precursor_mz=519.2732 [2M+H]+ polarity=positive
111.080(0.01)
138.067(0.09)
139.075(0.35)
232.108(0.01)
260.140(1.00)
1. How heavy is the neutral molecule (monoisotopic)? 259.1321
2. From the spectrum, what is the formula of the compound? C14H17N3O2
3. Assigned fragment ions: 260.140 C14H18N3O2+, 138.067 C6H8N3O+
4. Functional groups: benzene ring
5. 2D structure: CCc1ccccc1OCc1nnc2n1CCOC2
6. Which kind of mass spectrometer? Bruker timsTOF Pro 2
7. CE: 20/40/60 eV combined
8. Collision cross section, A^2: 230.7
